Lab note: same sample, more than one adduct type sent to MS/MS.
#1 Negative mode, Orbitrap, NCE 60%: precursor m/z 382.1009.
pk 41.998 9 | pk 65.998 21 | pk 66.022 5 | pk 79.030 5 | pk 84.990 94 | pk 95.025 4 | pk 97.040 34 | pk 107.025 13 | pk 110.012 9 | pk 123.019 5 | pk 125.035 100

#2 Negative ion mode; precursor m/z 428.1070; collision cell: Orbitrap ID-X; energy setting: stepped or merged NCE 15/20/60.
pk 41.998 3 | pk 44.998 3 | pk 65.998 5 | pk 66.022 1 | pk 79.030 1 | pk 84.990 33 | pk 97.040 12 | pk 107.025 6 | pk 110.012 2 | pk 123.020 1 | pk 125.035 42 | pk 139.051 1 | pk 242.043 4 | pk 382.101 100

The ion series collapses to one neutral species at 383.1082 from 382.1009 as [M-H]-, 383.1088 from 428.1070 as [M+HCOO]-.
FORMULA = C17H16F3N3O4
FRAGMENTS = from the [M-H]- precursor, 125.035 C5H5N2O2-; 107.025 C5H3N2O-; 97.040 C4H5N2O-; 84.990 CF3O-; 41.998 CNO-
SMILES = COC(=O)c1cnn(CC(=O)NC2(c3ccc(OC(F)(F)F)cc3)CC2)c1
